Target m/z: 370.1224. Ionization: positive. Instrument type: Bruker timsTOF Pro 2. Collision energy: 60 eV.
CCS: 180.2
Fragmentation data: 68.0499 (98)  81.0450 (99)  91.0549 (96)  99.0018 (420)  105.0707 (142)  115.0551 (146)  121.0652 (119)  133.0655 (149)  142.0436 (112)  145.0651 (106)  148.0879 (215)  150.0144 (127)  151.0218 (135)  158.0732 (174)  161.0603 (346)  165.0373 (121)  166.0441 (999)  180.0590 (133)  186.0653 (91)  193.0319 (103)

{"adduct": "[M+H]+", "formula": "C19H19N3O3S", "smiles": "C=CCn1c(SCc2cc(=O)oc3c(C)c(O)ccc23)nnc1C1CC1"}
